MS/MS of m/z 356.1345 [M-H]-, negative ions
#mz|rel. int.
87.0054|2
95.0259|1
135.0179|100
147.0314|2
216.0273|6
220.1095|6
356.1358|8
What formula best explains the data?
C15H18F3N5O2
Label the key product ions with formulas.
220.1095 C11H14N3O2-, 135.0179 C4H2F3N2-
Which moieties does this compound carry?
amide, pyrazole, trifluoromethyl
Best-matching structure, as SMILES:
O=C(Cc1noc(Cn2ccc(C(F)(F)F)n2)n1)NC1CCCCC1
MS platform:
Bruker timsTOF Pro 2
Which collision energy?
stepped 20/40/60 eV
Collision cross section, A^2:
178.5
